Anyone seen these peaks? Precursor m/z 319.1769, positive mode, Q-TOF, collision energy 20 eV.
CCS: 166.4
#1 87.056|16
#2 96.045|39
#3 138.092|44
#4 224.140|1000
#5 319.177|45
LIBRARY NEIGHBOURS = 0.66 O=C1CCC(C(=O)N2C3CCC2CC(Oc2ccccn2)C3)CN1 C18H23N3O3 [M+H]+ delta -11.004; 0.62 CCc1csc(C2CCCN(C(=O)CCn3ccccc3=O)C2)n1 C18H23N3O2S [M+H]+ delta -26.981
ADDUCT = [M+H]+
FORMULA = C16H22N4O3
FRAGMENTS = 224.140 C11H18N3O2+; 138.092 C8H12NO+; 96.045 C5H6NO+
GROUPS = urea, pyridine
SMILES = Cc1noc(C)c1CC(C)NC(=O)NCCOc1cccnc1
